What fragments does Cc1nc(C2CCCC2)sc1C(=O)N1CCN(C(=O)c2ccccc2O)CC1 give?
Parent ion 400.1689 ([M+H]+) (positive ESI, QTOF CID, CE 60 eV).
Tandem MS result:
strong (>30%): 113.0427 166.0691 [C9H12NS+] 194.0642 [C10H12NOS+] 280.1487 [C14H22N3OS+]
medium (5-30%): 70.9959 79.0550 [C6H7+] 87.0926 [C4H11N2+] 96.0816 168.0850 [C9H14NS+]
weak (<5%): 121.0292 [C7H5O2+] 126.0013 [C5H4NOS+] 196.0759
CCS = 196.4
